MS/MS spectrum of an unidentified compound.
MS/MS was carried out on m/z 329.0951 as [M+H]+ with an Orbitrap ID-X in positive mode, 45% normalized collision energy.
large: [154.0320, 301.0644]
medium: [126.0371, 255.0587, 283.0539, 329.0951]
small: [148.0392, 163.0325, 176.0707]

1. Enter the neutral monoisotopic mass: 328.0882
2. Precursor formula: C17H17N2O3S+
3. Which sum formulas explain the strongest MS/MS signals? 301.0644 C15H13N2O3S+; 283.0539 C15H11N2O2S+; 255.0587 C14H11N2OS+; 163.0325 C8H7N2S+
4. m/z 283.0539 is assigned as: C15H11N2O2S+
5. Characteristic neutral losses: C2H4 (ethylene) to 301.0644, C2H6O (ethanol) to 283.0539, C3H6O2 (C3H6O2 (methyl acetate or propionic acid)) to 255.0587
6. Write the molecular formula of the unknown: C17H16N2O3S
7. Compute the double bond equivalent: 11
8. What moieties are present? ester; benzene ring; thiophene; pyrimidine
9. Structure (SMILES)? CCOC(=O)c1cccc(Oc2ncnc3sc(C)c(C)c23)c1
